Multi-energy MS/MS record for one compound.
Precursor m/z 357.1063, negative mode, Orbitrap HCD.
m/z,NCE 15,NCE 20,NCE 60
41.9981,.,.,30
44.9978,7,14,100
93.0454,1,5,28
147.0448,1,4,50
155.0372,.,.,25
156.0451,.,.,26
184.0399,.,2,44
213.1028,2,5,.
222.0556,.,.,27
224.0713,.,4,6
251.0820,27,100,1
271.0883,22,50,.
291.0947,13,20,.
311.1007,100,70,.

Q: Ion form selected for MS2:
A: [M+HCOO]-
Q: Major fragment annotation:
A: 311.1007 C15H14F3N2O2-, 291.0947 C15H13F2N2O2-, 271.0883 C15H12FN2O2-, 251.0820 C15H11N2O2-, 156.0451 C10H6NO-, 155.0372 C10H5NO-, 147.0448 C9H7O2-, 93.0454 C5H5N2-
Q: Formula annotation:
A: C15H15F3N2O2
Q: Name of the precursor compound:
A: rac-(2R,3R)-N-(3-cyanopropyl)-2-(trifluoromethyl)-3,4-dihydro-2H-1-benzopyran-3-carboxamide
Q: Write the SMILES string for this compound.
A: c1cccc2c1CC(C(=O)NCCCC#N)C(C(F)(F)F)O2
